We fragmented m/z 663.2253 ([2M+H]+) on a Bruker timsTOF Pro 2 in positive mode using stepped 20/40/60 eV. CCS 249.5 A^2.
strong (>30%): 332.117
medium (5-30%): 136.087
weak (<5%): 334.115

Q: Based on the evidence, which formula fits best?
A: C15H17N5O2S
Q: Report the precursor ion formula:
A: C30H35N10O4S2+
Q: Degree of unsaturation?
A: 10
Q: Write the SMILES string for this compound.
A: CN(Cc1nnc(C2CC2)n1C)S(=O)(=O)c1ccccc1C#N
